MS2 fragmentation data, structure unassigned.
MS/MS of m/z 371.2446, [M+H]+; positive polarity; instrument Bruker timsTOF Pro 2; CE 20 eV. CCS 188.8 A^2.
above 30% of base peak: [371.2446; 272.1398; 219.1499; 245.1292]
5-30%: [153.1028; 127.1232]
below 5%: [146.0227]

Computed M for [M+H]+: 371.2446 - 1.0073 = 370.2373
36 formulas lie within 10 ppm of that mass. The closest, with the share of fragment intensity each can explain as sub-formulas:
C21H30N4O2 +1.2 ppm, 100%
C11H28F2N10O2 +2.3 ppm, 90%
C16H31ClN8 +3.5 ppm, 91%
Record: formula C21H30N4O2; mass accuracy +1.2 ppm; RDBE 9; chosen by fragment support.
Product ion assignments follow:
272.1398 C15H18N3O2+, loss of C6H13N
245.1292 C14H17N2O2+, loss of C7H14N2
219.1499 C13H19N2O+, loss of C8H12N2O
153.1028 C8H13N2O+, loss of C13H18N2O
127.1232 C7H15N2+, loss of C14H16N2O2
Matched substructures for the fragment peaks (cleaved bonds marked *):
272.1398 *C(=O)c1ccc(NC(=O)N2CC3CCNCC3C2)cc1
245.1292 *C(=O)Nc1ccc(C(=O)N2CCCCC2C)cc1
219.1499 *Nc1ccc(C(=O)N2CCCCC2C)cc1
153.1028 *C(=O)N1CC2CCNCC2C1
In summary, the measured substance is CC1CCCCN1C(=O)c1ccc(NC(=O)N2CC3CCNCC3C2)cc1, of composition C21H30N4O2.
